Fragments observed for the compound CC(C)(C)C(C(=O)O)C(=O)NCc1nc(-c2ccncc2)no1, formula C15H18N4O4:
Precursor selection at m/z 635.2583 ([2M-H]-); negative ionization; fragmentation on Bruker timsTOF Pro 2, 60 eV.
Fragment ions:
(71.026, 10) (96.083, 2) (97.066, 5) (114.092, 100) (118.041, 17)
(120.056, 4) (142.087, 73) (152.072, 2) (153.079, 4) (153.103, 11)
(154.087, 83) (169.098, 16) (175.063, 12) (187.123, 2) (230.131, 3)
(273.137, 23)
Ion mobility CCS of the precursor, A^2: 247.5
